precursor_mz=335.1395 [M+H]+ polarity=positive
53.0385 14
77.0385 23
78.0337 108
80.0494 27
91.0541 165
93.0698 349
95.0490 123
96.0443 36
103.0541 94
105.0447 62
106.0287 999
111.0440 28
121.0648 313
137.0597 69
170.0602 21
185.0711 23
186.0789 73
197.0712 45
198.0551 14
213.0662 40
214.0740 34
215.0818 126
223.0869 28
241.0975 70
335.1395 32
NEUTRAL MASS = 334.1317
FORMULA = C20H18N2O3
FRAGMENTS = 121.0648 C8H9O+, 106.0287 C6H4NO+, 93.0698 C7H9+
GROUPS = amide, benzene ring, pyridine
NAME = N-[3-(2-phenoxyethoxy)phenyl]nicotinamide
SMILES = O=C(Nc1cccc(OCCOc2ccccc2)c1)c1cccnc1
INSTRUMENT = Orbitrap ID-X
COLLISION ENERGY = 45% (normalized)
